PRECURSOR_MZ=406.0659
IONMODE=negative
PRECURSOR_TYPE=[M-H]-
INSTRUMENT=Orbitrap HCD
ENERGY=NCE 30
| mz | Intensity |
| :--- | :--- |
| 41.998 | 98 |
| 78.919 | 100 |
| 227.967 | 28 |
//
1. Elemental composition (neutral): C19H22BrNO4
2. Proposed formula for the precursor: C19H21BrNO4-
3. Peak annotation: 227.967 C8H7BrNO2-; 78.919 Br-; 41.998 CNO-
4. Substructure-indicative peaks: 78.919 = bromide, 41.998 = cyanate
5. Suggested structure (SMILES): COc1ccc(Br)c(C(=O)NCC(OCCO)c2ccc(C)cc2)c1
